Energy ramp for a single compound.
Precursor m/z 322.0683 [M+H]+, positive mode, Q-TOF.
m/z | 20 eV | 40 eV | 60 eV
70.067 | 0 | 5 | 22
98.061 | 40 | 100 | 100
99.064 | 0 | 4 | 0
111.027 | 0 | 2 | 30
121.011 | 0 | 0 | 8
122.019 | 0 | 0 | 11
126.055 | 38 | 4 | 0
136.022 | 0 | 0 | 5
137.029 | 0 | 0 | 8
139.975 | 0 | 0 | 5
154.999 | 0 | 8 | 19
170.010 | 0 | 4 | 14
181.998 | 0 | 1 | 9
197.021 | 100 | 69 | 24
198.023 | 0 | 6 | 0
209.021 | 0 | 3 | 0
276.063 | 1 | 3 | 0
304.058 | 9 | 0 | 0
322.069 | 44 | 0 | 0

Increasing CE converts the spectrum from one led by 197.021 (C8H9N2S2+) to one led by 98.061 (C5H8NO+).
FRAGMENTS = 197.021 C8H9N2S2+; 126.055 C6H8NO2+; 98.061 C5H8NO+; 70.067 C4H8N+
FORMULA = C14H15N3O2S2
SMILES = c1(C)ccc(-c2csc(NC(=O)CN3CCCC3=O)n2)s1
